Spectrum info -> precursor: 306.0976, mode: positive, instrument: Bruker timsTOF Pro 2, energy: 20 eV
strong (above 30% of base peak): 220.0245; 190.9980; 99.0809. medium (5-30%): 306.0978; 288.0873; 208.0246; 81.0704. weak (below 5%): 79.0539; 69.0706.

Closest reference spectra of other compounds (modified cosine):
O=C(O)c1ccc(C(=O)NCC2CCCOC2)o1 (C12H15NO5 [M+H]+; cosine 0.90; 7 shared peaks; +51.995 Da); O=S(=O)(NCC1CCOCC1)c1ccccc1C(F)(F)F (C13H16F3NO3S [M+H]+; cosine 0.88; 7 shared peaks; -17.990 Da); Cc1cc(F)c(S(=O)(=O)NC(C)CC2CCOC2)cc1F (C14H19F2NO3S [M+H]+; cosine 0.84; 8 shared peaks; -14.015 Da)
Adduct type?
[M+H]+
Which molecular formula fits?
C13H17F2NO3S
Annotated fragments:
220.0245 C8H8F2NO2S+, 190.9980 C7H5F2O2S+, 99.0809 C6H11O+
Product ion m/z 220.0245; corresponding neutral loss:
C5H10O
Give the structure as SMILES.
Fc1cc(C)c(F)cc1S(=O)(=O)NCC1CCOCC1
